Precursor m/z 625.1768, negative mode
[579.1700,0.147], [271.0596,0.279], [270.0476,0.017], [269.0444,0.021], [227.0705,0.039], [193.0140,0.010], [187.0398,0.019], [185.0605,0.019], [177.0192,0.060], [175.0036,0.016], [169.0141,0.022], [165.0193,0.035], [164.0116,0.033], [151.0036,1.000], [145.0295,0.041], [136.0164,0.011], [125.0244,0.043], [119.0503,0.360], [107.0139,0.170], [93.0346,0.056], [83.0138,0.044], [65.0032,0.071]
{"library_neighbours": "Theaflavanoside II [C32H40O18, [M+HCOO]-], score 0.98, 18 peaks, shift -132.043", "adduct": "[M+HCOO]-", "candidate_formulas": "C27H32O14 (-1.0 ppm), C25H38Cl2F4O4S (-3.1 ppm), C19H35F6N2O7PS (-3.6 ppm); 377 CHNOPSFCl formulas within 5 ppm", "formula": "C27H32O14", "np_class": "Shikimates and Phenylpropanoids > Flavonoids > Flavanones", "groups": "ketone; phenol; alcohol; glycoside; benzene ring", "smiles": "CC1OC(OCC2OC(Oc3cc(O)c4c(c3)OC(c3ccc(O)cc3)CC4=O)C(O)C(O)C2O)C(O)C(O)C1O", "name": "Naringenin-7-O-rutinoside", "instrument": "Orbitrap ID-X", "collision_energy": "merged NCE 15/20/60"}
